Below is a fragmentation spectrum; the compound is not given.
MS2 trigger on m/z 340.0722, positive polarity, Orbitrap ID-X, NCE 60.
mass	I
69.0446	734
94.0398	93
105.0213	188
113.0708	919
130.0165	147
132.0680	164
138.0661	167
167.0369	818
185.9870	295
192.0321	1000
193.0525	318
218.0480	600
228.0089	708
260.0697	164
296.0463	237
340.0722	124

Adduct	[M+H]+
Formula	C14H15Cl2N5O
Smiles	n1c(Cl)nc(Nc2ccc(C)c(Cl)c2)nc1N1CCOCC1
